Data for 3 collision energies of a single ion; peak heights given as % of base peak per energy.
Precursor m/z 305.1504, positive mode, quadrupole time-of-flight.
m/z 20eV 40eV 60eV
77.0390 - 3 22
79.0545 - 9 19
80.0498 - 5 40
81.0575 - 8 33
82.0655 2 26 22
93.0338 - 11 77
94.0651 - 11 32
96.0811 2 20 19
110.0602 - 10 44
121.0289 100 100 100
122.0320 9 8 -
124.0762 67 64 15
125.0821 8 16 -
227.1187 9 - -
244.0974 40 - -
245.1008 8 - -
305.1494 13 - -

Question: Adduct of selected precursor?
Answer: [M+H]+
Question: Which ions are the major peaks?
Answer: 244.0974 C14H14NO3+, 124.0762 C7H10NO+, 121.0289 C7H5O2+, 110.0602 C6H8NO+, 96.0811 C6H10N+, 94.0651 C6H8N+, 93.0338 C6H5O+, 82.0655 C5H8N+
Question: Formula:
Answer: C16H20N2O4
Question: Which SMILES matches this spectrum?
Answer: CC(C)c1cnc(COc2ccc(C(=O)NCCO)cc2)o1
Question: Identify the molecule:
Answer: N-(2-hydroxyethyl)-4-{[5-(propan-2-yl)-1,3-oxazol-2-yl]methoxy}benzamide
